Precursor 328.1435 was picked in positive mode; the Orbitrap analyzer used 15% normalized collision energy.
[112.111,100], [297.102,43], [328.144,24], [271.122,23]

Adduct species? [M+H]+. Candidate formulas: C12H23ClFN3O4 (+0.3 ppm), C13H21N5O3S (-0.9 ppm), C11H23FN3O5P (+0.9 ppm), C13H18F5N3O (-2.4 ppm); 20 CHNOPSFCl formulas within 5 ppm. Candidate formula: C13H21N5O3S. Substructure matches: amide, imide, tertiary amine, urea, thioether, piperidine. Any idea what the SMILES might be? CNC(=O)NC(=O)CSc1nnc(CN2CCC(C)CC2)o1. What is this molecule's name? N-methyl-N'-[({5-[(4-methyl-1-piperidinyl)methyl]-1,3,4-oxadiazol-2-yl}sulfanyl)acetyl]urea.
